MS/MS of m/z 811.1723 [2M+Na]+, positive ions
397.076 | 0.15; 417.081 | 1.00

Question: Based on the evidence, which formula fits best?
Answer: C17H16F2N4O3S
Question: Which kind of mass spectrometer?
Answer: Bruker timsTOF Pro 2
Question: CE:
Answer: 20/40/60 eV combined
Question: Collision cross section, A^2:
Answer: 258.6
